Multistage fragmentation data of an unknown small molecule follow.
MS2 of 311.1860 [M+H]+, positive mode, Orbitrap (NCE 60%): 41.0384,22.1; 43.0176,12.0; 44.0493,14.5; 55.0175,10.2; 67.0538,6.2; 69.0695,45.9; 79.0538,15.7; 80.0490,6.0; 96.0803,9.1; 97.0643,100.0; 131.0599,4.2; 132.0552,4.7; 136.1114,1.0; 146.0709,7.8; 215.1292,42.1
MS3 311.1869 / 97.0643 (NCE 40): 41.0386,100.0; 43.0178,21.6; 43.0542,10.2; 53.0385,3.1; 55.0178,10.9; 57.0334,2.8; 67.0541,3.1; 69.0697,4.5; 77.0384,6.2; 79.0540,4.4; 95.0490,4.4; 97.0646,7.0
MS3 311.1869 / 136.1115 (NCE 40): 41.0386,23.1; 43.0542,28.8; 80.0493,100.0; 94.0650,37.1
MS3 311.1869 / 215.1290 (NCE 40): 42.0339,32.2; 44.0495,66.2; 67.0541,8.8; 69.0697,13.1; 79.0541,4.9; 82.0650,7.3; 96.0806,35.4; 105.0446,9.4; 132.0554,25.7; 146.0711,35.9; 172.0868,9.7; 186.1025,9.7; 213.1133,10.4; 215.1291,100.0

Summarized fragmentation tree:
C18H23N4O+, minus C12H14N4 gives C6H9O+
C18H23N4O+, minus C9H9N3O gives C9H14N+
C18H23N4O+, minus C6H8O gives C12H15N4+
Which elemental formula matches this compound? C18H22N4O. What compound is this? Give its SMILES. CC1(C)CC1C(=O)N1CC2CN(c3ccc(C#N)cn3)CC2C1.
